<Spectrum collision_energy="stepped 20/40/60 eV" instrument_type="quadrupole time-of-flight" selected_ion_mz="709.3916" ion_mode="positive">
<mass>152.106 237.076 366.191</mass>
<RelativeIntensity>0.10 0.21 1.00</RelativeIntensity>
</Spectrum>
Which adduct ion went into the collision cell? [2M+Na]+. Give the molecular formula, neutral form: C18H25N5O2. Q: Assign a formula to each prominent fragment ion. 366.191 C18H25N5NaO2+; 237.076 C11H10N4NaO+; 152.106 C7H15NNaO+. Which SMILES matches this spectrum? CCC1(CO)CCCN1C(=O)NC(C)c1cn(-c2ccccc2)nn1.
